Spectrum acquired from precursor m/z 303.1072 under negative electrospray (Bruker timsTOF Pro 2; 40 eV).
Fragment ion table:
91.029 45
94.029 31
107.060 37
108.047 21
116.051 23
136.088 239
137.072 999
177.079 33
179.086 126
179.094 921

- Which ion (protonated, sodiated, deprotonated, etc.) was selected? [M-H]-
- Exact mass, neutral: 304.1147
- What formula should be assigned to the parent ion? C12H14F3N4O2-
- Can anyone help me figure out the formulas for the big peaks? 179.094 C8H11N4O-; 137.072 C7H9N2O-; 136.088 C7H10N3-
- Formula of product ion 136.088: C7H10N3-
- Which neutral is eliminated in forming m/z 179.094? C4H3F3O
- Candidate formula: C12H15F3N4O2
- Rings/DBs: 6
- Annotated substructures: amide, phenol, aniline nitrogen, pyrrolidine, pyrimidine, trifluoromethyl
- Assigned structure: Nc1nc(O)cc(C2CCN(C(=O)CCC(F)(F)F)C2)n1
- Name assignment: 1-[3-(2-amino-6-hydroxypyrimidin-4-yl)pyrrolidin-1-yl]-4,4,4-trifluorobutan-1-one
